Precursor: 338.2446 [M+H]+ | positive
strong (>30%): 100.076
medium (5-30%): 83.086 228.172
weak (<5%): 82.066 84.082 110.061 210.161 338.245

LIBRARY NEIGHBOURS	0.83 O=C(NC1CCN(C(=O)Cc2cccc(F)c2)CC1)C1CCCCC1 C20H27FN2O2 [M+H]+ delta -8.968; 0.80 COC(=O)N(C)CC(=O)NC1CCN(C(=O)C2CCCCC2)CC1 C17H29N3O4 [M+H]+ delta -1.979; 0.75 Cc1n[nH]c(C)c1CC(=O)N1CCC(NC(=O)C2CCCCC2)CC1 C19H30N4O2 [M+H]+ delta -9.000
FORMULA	C18H31N3O3
SMILES	O=C(CN1CCC(O)C1)NC1CCN(C(=O)C2CCCCC2)CC1
INSTRUMENT	Bruker timsTOF Pro 2
COLLISION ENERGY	40 eV
CCS	180.9
